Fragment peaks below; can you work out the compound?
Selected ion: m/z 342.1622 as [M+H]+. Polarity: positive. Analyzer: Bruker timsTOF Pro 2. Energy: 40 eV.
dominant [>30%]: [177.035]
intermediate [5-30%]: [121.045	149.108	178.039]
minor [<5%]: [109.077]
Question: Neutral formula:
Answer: C19H20FN3O2
Question: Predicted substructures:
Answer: amide, benzene ring, pyrrolidine, furan, pyrazole, aryl fluoride
Question: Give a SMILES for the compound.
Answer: Cc1n[nH]c(C)c1C1CCCN1C(=O)c1cc2c(C)ccc(F)c2o1
